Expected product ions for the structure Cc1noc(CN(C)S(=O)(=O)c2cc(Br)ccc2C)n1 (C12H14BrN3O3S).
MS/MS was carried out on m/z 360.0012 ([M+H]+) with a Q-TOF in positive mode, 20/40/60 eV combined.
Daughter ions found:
Mass | INTENSITY
----- | -----
360.002 | 23
275.970 | 84
232.927 | 31
196.972 | 6
168.966 | 100
126.067 | 3
90.047 | 20
89.039 | 11
